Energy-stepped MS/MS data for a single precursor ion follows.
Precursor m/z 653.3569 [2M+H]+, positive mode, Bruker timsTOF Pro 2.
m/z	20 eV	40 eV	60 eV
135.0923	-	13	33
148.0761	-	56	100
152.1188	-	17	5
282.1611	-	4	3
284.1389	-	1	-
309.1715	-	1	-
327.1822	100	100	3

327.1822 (C18H23N4O2+) is most intense at low collision energy but is overtaken by 148.0761 (C9H10NO+) at high collision energy.
- Which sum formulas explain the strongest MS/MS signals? 327.1822 C18H23N4O2+; 152.1188 C8H14N3+; 148.0761 C9H10NO+; 135.0923 C8H11N2+
- Anyone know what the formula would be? C18H22N4O2
- SMILES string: C1CNC(C(=O)NCc2cc(C3CC3)n(C)n2)c2ccccc2O1
